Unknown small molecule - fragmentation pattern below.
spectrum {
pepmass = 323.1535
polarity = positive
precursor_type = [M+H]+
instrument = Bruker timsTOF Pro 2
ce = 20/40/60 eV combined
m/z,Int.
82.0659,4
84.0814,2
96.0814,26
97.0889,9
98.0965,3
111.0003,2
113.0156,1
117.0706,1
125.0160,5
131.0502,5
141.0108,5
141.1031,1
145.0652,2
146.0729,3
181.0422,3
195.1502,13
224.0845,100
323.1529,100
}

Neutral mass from [M+H]+: 323.1535 - 1.0073 = 322.1462 Da.
Mass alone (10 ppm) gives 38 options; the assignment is C17H23ClN2O2, error +4.4 ppm, RDBE 7.
Can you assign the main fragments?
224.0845 C12H15ClNO+, loss of C5H9NO
195.1502 C11H19N2O+, loss of C6H5ClO
141.0108 C7H6ClO+, loss of C10H18N2O
131.0502 C9H7O+, loss of C8H17ClN2O
125.0160 C7H6Cl+, loss of C10H18N2O2; chlorobenzyl
97.0889 C6H11N+, loss of C11H13ClNO2
96.0814 C6H10N+, loss of C11H14ClNO2
We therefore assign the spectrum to O=C(CN1CCC(Oc2ccccc2Cl)CC1)NCC1CC1, a compound of formula C17H23ClN2O2.
